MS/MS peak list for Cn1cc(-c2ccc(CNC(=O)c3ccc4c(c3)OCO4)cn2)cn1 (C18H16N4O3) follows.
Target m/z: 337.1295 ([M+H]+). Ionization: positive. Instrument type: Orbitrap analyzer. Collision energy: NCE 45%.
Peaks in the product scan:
**tall [above 30% of base peak]** 337.1297 [C18H17N4O3+],172.0870 [C10H10N3+],149.0233 [C8H5O3+]
**medium [5-30%]** 319.1192 [C18H15N4O2+]
**short [below 5%]** 190.0975,187.0979 [C10H11N4+],160.0869 [C9H10N3+],145.0759,143.0604 [C9H7N2+]
